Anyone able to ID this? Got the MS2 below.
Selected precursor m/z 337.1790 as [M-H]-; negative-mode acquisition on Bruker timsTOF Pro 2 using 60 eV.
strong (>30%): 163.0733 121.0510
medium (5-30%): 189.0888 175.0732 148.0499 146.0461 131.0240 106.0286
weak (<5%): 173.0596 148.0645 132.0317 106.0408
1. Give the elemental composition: C18H22N6O
2. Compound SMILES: c1(C2CCN(c3nc(N)c4cnn(C)c4n3)CC2CO)ccccc1
3. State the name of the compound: [(3R,4R)-1-{4-amino-1-methyl-1H-pyrazolo[3,4-d]pyrimidin-6-yl}-4-phenylpiperidin-3-yl]methanol
